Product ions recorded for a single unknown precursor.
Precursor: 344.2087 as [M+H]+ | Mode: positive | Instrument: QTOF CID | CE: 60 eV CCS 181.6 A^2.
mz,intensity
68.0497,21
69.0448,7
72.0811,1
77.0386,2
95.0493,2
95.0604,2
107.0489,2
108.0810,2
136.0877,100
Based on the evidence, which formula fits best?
C18H25N5O2
Which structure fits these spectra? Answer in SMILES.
Cc1nc2n(n1)CCCC2NC(=O)NC(C)C(C)Oc1ccccc1
